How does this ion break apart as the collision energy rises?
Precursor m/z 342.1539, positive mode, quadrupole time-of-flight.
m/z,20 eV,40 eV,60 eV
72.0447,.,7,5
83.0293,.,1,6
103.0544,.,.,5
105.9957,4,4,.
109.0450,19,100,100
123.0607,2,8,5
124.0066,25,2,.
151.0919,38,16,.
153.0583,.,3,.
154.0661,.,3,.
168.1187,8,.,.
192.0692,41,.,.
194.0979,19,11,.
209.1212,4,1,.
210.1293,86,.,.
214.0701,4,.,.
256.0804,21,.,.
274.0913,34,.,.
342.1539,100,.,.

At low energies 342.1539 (C17H25FNO3S+) dominates the spectrum; 109.0450 (C7H6F+) does so at high energies.
1. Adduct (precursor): [M+H]+
2. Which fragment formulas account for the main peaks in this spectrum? 274.0913 C12H17FNO3S+; 256.0804 C12H15FNO2S+; 210.1293 C12H17FNO+; 194.0979 C11H13FNO+; 192.0692 C7H14NO3S+; 151.0919 C10H12F+; 124.0066 C2H6NO3S+; 109.0450 C7H6F+
3. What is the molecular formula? C17H24FNO3S
4. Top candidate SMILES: C1CCC(S(=O)(=O)CC(=O)NCC(C)(C)c2cccc(F)c2)C1
